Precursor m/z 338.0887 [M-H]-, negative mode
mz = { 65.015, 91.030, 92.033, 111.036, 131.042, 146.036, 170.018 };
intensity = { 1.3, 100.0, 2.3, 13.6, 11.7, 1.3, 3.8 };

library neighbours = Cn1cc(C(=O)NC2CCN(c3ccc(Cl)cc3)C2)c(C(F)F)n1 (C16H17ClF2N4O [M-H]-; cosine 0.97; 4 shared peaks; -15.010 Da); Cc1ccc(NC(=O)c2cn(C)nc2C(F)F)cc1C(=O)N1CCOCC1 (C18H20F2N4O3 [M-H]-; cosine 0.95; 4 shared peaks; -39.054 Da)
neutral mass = 339.0950
candidate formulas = C16H16ClF2N3O (+2.9 ppm), C15H16F2N3O2P (+3.4 ppm), C14H18N3O5P (-7.2 ppm), C13H16F3NO6 (+8.9 ppm); 73 CHNOPSFCl formulas within 10 ppm
formula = C16H16ClF2N3O
smiles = Cn1cc(C(=O)NC2CC(c3ccccc3Cl)C2)c(C(F)F)n1
instrument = Bruker timsTOF Pro 2
collision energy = 60 eV
ccs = 184.2
